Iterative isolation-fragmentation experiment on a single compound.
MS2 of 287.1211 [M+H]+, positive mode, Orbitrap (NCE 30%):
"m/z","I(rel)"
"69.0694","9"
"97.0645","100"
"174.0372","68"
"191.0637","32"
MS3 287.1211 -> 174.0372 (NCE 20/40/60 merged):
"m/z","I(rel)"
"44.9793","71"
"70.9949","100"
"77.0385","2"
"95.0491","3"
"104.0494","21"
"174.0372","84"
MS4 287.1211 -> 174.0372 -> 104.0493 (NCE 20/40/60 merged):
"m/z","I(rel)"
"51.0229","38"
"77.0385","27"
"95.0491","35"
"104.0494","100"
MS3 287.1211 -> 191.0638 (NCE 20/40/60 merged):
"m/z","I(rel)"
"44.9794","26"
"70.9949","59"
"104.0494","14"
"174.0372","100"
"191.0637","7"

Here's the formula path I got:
C16H19N2OS+ -(C6H11NO)-> C10H8NS+
C16H19N2OS+ -(C6H8O)-> C10H11N2S+
{"formula": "C16H18N2OS", "smiles": "CC1(C)CC1C(=O)NCc1csc(-c2ccccc2)n1"}
